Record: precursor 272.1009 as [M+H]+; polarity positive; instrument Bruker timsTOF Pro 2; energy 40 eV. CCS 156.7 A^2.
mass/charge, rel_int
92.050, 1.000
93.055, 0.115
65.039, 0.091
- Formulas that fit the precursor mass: C12H12F3N3O (+1.4 ppm), C10H9N9O (+2.3 ppm), C12H15F2N3S (-6.8 ppm), C12H18ClN3S (+9.7 ppm); 24 CHNOPSFCl formulas within 10 ppm
- What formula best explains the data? C12H12F3N3O
- Which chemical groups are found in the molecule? alcohol; pyridine; pyrazole; trifluoromethyl
- Canonical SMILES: OCCc1cn(Cc2ccccn2)nc1C(F)(F)F
- Structure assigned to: 2-{1-[(pyridin-2-yl)methyl]-3-(trifluoromethyl)-1H-pyrazol-4-yl}ethan-1-ol
